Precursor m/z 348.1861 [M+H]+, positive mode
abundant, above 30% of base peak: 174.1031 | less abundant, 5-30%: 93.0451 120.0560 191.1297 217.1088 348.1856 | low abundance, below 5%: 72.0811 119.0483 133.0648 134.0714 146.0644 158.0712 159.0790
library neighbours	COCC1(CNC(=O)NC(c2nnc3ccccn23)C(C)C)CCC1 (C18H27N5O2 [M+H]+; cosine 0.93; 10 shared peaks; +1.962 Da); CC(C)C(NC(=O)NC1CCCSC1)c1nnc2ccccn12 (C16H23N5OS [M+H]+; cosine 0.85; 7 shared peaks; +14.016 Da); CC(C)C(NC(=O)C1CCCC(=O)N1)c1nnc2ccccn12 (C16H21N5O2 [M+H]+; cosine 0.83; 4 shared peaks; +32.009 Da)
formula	C17H25N5OS
fragments	217.1088 C11H13N4O+; 174.1031 C10H12N3+; 120.0560 C6H6N3+
smiles	CSC1CCC(NC(=O)NC(c2nnc3ccccn23)C(C)C)C1
instrument	Bruker timsTOF Pro 2
collision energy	20/40/60 eV combined
ccs	188.8
